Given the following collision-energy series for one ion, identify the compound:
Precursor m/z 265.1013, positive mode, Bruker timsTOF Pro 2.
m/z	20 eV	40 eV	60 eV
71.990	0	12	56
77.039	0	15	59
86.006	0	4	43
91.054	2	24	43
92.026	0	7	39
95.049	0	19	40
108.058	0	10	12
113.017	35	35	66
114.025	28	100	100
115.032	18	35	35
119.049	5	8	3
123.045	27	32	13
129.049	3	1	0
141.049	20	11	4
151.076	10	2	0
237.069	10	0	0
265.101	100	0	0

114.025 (C4H6N2S+) becomes the base peak at high energy, while 265.101 (C13H17N2O2S+) holds that role at low energy.
ADDUCT	[M+H]+
FRAGMENTS	237.069 C11H13N2O2S+, 141.049 C6H9N2S+, 123.045 C7H7O2+, 114.025 C4H6N2S+, 113.017 C4H5N2S+, 108.058 C7H8O+, 95.049 C6H7O+, 92.026 C6H4O+
FORMULA	C13H16N2O2S
SMILES	COc1ccc(OCCSc2nccn2C)cc1
